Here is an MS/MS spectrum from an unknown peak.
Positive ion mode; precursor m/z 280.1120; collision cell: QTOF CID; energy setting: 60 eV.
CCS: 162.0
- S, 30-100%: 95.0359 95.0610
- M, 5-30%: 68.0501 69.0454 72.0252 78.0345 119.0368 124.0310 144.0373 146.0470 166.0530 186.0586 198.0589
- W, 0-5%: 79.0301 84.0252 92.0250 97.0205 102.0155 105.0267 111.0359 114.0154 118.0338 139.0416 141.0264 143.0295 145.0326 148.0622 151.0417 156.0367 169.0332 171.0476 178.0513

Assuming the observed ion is [M+H]+, M is 280.1120 - 1.0073 = 279.1047 Da.
Accurate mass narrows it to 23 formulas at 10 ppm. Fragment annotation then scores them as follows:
C11H11F2N7 +1.2 ppm, 100%
C10H18FN3O3S -2.0 ppm, 86%
C13H17N3O2S +2.1 ppm, 91%
C10H15F2N3O4 +6.0 ppm, 91%
Final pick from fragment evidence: C11H11F2N7, at +1.2 ppm, RDBE 9.
Peak-by-peak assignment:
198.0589 C7H6F2N5+, loss of C4H6N2
186.0586 C6H6F2N5+, loss of C5H6N2
169.0332 C6H3F2N4+, loss of C5H9N3
166.0530 C6H5FN5+, loss of C5H7FN2
146.0470 C6H4N5+, loss of C5H8F2N2
119.0368 C5H3N4+, loss of C6H9F2N3
95.0610 C5H7N2+, loss of C6H5F2N5
78.0345 C5H4N+, loss of C6H8F2N6
69.0454 C3H5N2+, loss of C8H7F2N5
We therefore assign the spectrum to FC(F)c1cc(NCCc2cc[nH]n2)n2ncnc2n1, a compound of formula C11H11F2N7.
